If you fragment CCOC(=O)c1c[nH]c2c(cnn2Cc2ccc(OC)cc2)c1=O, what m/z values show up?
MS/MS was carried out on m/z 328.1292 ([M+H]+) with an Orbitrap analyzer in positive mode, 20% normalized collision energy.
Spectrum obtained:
121.0647,555; 220.0718,152; 282.0875,206; 300.0981,999; 328.1290,400
